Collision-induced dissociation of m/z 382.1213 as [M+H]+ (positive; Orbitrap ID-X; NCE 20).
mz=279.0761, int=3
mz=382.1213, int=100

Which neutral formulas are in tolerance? C10H17F2N9O3S (-0.8 ppm), C14H22Cl2FN5O2 (+1.5 ppm), C20H19N3O3S (-1.8 ppm), C11H21FN7O3PS (-2.1 ppm), C17H20FN3O4S (-4.8 ppm); 66 CHNOPSFCl formulas within 5 ppm. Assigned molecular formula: C20H19N3O3S. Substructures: ester; methoxy; thioether; benzene ring; pyrimidine. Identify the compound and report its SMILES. COC(=O)c1ccc2c(=O)n(-c3ccccc3)c(N3CCSCC3)nc2c1.
